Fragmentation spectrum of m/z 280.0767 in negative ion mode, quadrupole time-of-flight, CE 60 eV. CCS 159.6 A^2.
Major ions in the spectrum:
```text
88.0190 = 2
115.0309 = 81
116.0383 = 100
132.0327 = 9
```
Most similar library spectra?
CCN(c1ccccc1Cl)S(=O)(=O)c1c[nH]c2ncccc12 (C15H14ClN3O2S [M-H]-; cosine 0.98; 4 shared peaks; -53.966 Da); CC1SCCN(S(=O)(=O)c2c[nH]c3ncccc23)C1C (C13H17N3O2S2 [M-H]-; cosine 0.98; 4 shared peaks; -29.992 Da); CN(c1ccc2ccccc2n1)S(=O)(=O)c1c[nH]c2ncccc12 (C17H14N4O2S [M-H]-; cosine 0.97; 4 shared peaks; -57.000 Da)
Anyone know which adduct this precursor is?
[M-H]-
Possible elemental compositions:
C12H12F5NO (+0.3 ppm), C12H15N3O3S (+2.0 ppm), C11H17ClFNO4 (+3.4 ppm), C17H12FNO2 (-4.4 ppm), C13H16NO4P (+8.1 ppm); 33 CHNOPSFCl formulas within 10 ppm
Which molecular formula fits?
C12H15N3O3S
Compound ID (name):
2-methyl-4-{1H-pyrrolo[2,3-b]pyridine-3-sulfonyl}morpholine
What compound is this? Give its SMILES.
C1(C)CN(S(=O)(=O)c2c[nH]c3ncccc23)CCO1
